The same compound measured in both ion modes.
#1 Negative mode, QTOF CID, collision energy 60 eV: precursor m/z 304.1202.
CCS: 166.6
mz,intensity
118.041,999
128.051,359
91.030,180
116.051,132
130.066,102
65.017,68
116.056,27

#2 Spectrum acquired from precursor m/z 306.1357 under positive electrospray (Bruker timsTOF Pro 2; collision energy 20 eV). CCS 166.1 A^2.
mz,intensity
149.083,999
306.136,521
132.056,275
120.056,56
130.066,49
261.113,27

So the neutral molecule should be 305.1275 from 304.1202 as [M-H]-, 305.1284 from 306.1357 as [M+H]+.
FORMULA	C17H15N5O
FRAGMENTS	from the [M+H]+ precursor, 149.083 C7H9N4+, 132.056 C7H6N3+, 130.066 C9H8N+, 120.056 C6H6N3+
SMILES	c12ccccc1c(CC(=O)NCc1nnc3ccccn13)c[nH]2
